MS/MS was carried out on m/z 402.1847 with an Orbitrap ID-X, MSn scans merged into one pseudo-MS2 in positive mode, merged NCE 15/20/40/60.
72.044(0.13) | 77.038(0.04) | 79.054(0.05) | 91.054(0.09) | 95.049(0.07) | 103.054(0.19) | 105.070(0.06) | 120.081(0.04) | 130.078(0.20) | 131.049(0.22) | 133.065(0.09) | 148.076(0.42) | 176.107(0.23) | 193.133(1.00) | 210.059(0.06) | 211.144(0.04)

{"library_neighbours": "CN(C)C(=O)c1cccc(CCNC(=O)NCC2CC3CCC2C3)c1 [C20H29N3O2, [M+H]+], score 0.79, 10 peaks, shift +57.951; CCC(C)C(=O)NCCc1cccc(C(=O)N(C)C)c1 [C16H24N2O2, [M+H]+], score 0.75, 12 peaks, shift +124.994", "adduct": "[M+H]+", "candidate_formulas": "C21H27N3O3S (+0.3 ppm), C21H25ClFN5 (-2.1 ppm), C11H28N7O7P (-3.4 ppm), C12H27N5O10 (+4.1 ppm); 50 CHNOPSFCl formulas within 5 ppm", "formula": "C21H27N3O3S", "precursor_ion": "C21H28N3O3S+", "fragments": "193.133 C11H17N2O+, 176.107 C11H14NO+, 148.076 C9H10NO+, 133.065 C9H9O+, 131.049 C9H7O+, 130.078 C10H10+, 103.054 C8H7+, 72.044 C3H6NO+", "smiles": "CN(C)C(=O)c1cccc(CCNC2CCCc3ccc(S(N)(=O)=O)cc32)c1"}
